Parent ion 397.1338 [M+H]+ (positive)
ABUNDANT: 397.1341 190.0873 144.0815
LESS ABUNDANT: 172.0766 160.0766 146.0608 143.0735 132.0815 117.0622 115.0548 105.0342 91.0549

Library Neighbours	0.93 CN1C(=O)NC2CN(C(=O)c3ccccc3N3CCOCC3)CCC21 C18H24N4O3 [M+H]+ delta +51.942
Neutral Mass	396.1256
Formula	C20H20N4O3S
Fragments	190.0873 C11H12NO2+, 160.0766 C10H10NO+, 144.0815 C10H10N+
Diagnostic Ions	105.0342 = benzoyl
Smiles	COc1cccc(-c2nsc(NC(=O)c3ccccc3N3CCOCC3)n2)c1
Instrument	Bruker timsTOF Pro 2
Collision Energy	stepped 20/40/60 eV
Ccs	198.6
